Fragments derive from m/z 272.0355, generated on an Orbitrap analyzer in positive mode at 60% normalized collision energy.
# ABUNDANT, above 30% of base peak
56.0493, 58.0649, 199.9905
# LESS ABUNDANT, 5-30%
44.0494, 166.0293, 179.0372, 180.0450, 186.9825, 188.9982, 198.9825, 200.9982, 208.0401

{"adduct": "[M+H]+", "formula": "C11H11Cl2N3O", "fragments": "200.9982 C8H7Cl2N2+, 198.9825 C8H5Cl2N2+, 188.9982 C7H7Cl2N2+, 186.9825 C7H5Cl2N2+, 180.0450 C9H9ClN2+, 58.0649 C3H8N+, 56.0493 C3H6N+, 44.0494 C2H6N+", "class": "Amino acids, peptides, and analogues", "groups": "lactam, secondary amine, aniline nitrogen, benzene ring, piperazine, aryl chloride", "smiles": "O=C1Nc2cc(Cl)c(Cl)cc2N2CCNCC12", "name": "(Rac)-WAY-161503"}
